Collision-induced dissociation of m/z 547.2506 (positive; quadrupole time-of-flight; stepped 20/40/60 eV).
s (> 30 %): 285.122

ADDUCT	[2M+Na]+
FORMULA	C14H18N2O3
